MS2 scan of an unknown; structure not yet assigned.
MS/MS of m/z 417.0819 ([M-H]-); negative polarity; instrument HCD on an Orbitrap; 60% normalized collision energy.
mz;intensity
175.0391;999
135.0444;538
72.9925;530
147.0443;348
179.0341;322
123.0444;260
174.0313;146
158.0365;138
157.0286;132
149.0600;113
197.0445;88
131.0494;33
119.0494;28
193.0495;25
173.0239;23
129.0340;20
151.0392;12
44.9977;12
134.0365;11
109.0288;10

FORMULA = C20H18O10
SMILES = O=C(O)Cc1c(C=CC(=O)OC(Cc2ccc(O)c(O)c2)C(=O)O)ccc(O)c1O
NAME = Salvianolic acid D
MAIN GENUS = Salvia
